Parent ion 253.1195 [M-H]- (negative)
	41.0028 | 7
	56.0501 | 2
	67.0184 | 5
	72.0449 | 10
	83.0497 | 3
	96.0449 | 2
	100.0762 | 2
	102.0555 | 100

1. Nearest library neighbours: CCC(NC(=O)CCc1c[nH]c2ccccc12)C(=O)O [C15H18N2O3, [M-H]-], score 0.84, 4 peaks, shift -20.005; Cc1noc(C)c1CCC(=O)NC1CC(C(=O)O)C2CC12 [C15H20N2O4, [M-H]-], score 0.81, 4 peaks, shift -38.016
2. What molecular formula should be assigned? C12H18N2O4
3. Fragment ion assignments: 102.0555 C4H8NO2-, 72.0449 C3H6NO-, 41.0028 C2HO-
4. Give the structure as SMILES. Cc1noc(C)c1CCC(=O)N(C)C(C)C(=O)O
5. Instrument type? Orbitrap ID-X
6. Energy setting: 60% (normalized)
